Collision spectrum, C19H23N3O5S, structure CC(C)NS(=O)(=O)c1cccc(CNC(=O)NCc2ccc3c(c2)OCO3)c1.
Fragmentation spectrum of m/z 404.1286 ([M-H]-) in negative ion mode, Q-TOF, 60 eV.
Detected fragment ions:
strong (>30%): 122.029 64.973 63.963
medium (5-30%): 198.063 147.090 129.051 129.047 118.069
